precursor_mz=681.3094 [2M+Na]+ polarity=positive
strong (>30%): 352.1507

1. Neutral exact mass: 329.1600
2. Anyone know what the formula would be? C15H19N7O2
3. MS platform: Bruker timsTOF Pro 2
4. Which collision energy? 40 eV
5. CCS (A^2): 254.1
